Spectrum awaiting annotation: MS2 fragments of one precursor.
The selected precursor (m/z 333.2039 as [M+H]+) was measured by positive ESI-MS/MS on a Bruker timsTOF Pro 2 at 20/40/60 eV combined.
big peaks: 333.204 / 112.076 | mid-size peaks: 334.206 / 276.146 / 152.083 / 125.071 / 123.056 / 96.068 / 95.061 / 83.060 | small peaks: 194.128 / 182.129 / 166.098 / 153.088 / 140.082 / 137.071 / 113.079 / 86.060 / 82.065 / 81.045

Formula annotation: C16H24N6O2. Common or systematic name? 2-(2-methyl-1H-imidazol-1-yl)-N-{[(2S,3S)-4-methyl-3-(1-methyl-1H-pyrazol-5-yl)morpholin-2-yl]methyl}acetamide. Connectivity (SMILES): Cc1nccn1CC(=O)NCC1OCCN(C)C1c1ccnn1C.
